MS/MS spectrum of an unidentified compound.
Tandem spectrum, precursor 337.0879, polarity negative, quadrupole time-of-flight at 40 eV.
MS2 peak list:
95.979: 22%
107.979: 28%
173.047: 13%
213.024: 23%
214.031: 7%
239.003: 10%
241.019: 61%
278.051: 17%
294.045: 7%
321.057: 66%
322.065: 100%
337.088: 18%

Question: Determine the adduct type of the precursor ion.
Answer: [M-H]-
Question: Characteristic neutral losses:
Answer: CH3 (a methyl radical) to 322.065
Question: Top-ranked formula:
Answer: C16H14N6OS
Question: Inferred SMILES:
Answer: CSc1nn(-c2ccccc2)c(NC(=O)c2ccnn2C)c1C#N
Question: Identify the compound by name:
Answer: N-[4-cyano-3-(methylsulfanyl)-1-phenyl-1H-pyrazol-5-yl]-1-methyl-1H-pyrazole-5-carboxamide
